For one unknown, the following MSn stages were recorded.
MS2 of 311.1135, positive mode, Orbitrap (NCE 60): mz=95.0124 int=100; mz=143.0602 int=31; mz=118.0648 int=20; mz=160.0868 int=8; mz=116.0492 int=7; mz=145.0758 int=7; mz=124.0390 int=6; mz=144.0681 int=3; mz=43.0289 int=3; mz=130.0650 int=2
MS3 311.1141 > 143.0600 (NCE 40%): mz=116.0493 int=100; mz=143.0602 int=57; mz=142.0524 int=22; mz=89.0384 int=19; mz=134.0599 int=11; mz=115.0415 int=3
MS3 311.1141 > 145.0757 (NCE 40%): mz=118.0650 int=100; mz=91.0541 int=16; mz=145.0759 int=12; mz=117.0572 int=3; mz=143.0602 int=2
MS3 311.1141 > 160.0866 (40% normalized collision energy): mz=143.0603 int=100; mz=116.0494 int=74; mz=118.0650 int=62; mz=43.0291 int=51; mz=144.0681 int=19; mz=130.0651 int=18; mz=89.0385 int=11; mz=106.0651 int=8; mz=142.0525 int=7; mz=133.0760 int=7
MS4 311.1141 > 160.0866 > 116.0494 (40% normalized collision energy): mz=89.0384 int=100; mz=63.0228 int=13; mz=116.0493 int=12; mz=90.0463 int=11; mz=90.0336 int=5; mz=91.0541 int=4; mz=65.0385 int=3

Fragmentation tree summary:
C16H15N4O3+ -(C7H8N2O3)-> C9H7N2+
C16H15N4O3+ -(C7H6N2O3)-> C9H9N2+
C16H15N4O3+ -(C7H5NO3)-> C9H10N3+ -(CH4N2)-> C8H6N+
adduct: [M+H]+
formula: C16H14N4O3
smiles: O=C(CNC(=O)c1ccco1)NN=Cc1c[nH]c2ccccc12
